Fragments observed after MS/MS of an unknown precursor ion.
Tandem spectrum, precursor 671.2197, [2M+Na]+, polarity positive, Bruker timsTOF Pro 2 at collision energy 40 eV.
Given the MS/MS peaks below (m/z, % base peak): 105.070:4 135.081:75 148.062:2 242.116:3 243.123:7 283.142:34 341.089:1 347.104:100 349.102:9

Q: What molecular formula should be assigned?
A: C15H20N2O4S
Q: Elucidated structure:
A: COc1ccc(C)cc1CS(=O)(=O)Cc1nnc(C(C)C)o1
